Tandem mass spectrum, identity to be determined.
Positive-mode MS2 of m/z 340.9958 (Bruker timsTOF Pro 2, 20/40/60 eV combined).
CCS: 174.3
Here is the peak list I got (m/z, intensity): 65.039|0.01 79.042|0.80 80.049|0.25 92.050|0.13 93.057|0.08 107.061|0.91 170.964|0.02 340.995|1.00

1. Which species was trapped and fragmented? [M+H]+
2. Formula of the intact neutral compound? C13H13BrN2O2S
3. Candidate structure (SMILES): Cc1cc(Br)cc(S(=O)(=O)NCc2cccnc2)c1
